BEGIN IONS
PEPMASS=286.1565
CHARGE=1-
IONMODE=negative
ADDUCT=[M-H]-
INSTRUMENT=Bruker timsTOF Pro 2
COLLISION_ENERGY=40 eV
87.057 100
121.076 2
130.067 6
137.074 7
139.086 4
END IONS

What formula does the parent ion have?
C16H20N3O2-
Which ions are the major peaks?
137.074 C7H9N2O-; 130.067 C9H8N-; 87.057 C3H7N2O-
To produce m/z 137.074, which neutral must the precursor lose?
C9H11NO
Formula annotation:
C16H21N3O2
Total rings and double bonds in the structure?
8
Structure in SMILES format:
NC(Cc1c[nH]c2ccccc12)C(=O)N1CCCC(O)C1
